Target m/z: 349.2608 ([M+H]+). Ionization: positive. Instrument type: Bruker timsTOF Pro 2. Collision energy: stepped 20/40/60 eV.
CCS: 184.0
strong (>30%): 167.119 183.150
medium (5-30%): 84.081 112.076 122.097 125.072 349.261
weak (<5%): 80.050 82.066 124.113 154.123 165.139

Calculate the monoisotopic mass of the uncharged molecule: 348.2525
Formula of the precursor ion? C19H33N4O2+
Annotate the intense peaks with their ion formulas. 183.150 C10H19N2O+; 167.119 C9H15N2O+; 125.072 C6H9N2O+; 124.113 C8H14N+; 122.097 C8H12N+; 112.076 C6H10NO+; 84.081 C5H10N+; 82.066 C5H8N+
m/z 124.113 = C8H14N+
Which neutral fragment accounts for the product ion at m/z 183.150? C9H14N2O
Key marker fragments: 84.081 = tetrahydropyridinium (piperidine type)
Top-ranked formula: C19H32N4O2
Q: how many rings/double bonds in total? 6
Substructures: amide, tertiary amine, urea, piperidine, pyrrolidine
What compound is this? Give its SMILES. O=C(NCC1CC1)C1CCCN(C(=O)NCC2CCN(C3CC3)C2)C1
Compound: N3-(cyclopropylmethyl)-N1-[(1-cyclopropylpyrrolidin-3-yl)methyl]piperidine-1,3-dicarboxamide
